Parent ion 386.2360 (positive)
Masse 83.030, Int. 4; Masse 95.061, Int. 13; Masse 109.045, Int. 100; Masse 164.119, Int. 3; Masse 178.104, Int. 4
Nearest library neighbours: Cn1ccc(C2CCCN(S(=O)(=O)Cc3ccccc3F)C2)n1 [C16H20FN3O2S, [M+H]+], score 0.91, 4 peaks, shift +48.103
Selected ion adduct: [M+H]+
Provide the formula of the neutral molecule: C21H28FN5O
Structural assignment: CC(C)c1nnc2n1CC(NC(=O)C1CCCN1Cc1ccc(F)cc1)CC2
MS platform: Bruker timsTOF Pro 2
Which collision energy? 60 eV
CCS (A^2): 187.1
